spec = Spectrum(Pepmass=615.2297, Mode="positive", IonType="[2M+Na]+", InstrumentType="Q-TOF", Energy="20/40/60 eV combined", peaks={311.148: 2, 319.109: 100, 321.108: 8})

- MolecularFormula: C14H20N2O3S
